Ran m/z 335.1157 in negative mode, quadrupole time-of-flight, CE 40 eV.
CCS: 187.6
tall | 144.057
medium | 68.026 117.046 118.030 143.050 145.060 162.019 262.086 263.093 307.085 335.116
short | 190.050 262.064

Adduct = [M-H]-
Formula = C18H16N4O3
Smiles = CCOC(=O)c1ccc(NC(=O)c2ccc(-n3cncn3)cc2)cc1
Name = ethyl 4-[4-(1H-1,2,4-triazol-1-yl)benzamido]benzoate
